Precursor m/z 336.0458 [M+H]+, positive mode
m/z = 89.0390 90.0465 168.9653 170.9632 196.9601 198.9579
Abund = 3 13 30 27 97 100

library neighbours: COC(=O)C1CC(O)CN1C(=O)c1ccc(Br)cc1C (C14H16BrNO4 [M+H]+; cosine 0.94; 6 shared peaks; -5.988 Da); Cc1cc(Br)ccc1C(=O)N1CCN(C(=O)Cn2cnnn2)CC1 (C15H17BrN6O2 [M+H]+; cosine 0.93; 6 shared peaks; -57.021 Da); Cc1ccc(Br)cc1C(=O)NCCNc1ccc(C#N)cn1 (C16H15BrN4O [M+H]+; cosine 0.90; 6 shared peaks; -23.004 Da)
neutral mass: 335.0382
formula: C13H14BrN5O
fragments: 196.9601 C8H6BrO+; 168.9653 C7H6Br+; 90.0465 C7H6+
rdbe: 9
name: 2-bromo-N-[(1-cyclopropyl-1H-1,2,3,4-tetrazol-5-yl)methyl]-4-methylbenzamide
smiles: Cc1ccc(C(=O)NCc2nnnn2C2CC2)c(Br)c1
instrument: Bruker timsTOF Pro 2
collision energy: 40 eV
ccs: 167.4
